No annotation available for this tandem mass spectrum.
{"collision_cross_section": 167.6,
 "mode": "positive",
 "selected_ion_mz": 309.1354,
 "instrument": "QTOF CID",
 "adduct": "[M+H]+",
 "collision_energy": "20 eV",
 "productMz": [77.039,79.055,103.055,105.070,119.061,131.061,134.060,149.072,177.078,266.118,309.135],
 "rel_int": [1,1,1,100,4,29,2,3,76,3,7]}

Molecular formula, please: C17H16N4O2. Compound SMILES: CC(C(=O)OCc1nnnn1-c1ccccc1)c1ccccc1.
